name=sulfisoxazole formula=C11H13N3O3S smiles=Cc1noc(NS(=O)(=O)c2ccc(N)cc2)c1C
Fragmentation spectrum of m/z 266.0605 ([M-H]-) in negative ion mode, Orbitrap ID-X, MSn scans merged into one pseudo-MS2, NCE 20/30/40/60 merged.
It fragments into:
171.0232 999 C6H7N2O2S-
239.0489 545 C10H11N2O3S-
266.0596 377 C11H12N3O3S-
78.9731 249 HNO2S-
79.9810 216 H2NO2S-
61.9704 174 NOS-
156.0123 156 C6H6NO2S-
63.9622 121 O2S-
108.0453 70
92.0504 54 C6H6N-
41.9982 43
77.9653 35 NO2S-
